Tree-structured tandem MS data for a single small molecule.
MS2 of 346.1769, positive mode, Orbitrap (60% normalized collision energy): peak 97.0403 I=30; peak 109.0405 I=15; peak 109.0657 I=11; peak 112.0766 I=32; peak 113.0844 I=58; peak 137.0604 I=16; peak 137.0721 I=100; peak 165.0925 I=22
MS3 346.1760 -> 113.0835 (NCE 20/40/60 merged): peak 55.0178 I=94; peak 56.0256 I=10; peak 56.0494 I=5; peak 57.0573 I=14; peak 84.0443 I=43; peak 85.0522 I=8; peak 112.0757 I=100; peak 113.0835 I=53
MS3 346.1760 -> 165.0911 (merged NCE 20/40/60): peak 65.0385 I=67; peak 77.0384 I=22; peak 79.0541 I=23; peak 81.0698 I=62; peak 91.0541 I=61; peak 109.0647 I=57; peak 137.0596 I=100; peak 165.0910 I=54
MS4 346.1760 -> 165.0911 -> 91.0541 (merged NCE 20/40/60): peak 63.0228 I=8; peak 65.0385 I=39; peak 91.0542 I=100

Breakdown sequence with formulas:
C18H24N3O4+ -(C12H13N2O3)-> C6H11NO+
C18H24N3O4+ -(C8H11N3O2)-> C10H13O2+ -(C3H6O2)-> C7H7+
Question: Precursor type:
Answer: [M+H]+
Question: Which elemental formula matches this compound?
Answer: C18H23N3O4
Question: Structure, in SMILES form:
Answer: CCOc1ccc(OC(C)C(=O)NCCCn2ncccc2=O)cc1
